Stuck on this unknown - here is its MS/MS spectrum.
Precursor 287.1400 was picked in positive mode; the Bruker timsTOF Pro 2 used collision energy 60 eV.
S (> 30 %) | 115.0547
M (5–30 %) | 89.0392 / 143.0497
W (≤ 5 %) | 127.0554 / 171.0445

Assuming [M+H]+, what neutral mass results? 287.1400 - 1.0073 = 286.1327 Da.
Elemental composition C16H18N2O3 (+3.4 ppm, RDBE 9), picked from 30 formulas within 10 ppm.
Taking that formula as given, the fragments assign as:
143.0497 C10H7O+, loss of C6H12N2O2
115.0547 C9H7+, loss of C7H12N2O3
89.0392 C7H5+, loss of C9H14N2O3
The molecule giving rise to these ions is COC1CNCC1NC(=O)c1cccc(-c2ccoc2)c1 (C16H18N2O3).
